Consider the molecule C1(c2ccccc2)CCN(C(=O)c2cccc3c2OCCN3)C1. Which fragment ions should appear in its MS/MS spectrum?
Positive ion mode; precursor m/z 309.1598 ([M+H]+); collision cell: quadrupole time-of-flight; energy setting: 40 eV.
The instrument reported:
#m/z|intensidade
162.0557|1.00
131.0864|0.24
134.0607|0.12
91.0550|0.11
106.0657|0.10
129.0705|0.04
105.0341|0.03
79.0547|0.03
116.0626|0.03
133.0529|0.02
Ion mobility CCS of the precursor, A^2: 175.1
